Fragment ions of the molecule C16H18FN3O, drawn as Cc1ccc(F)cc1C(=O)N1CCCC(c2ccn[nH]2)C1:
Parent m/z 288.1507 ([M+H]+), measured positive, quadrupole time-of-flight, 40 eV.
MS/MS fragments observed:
# TALL, above 30% of base peak
109.045	137.040
# SHORT, below 5%
83.029
CCS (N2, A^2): 163.5
